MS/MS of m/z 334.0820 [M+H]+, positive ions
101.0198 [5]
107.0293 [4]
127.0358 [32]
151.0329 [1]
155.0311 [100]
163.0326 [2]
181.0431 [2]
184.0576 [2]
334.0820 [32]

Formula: C16H13F2N3OS
Smiles: Cc1cc(F)c(C(=O)N2CCc3c(sc(N)c3C#N)C2)cc1F
Instrument: Bruker timsTOF Pro 2
Collision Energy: 20/40/60 eV combined
Ccs: 178.3
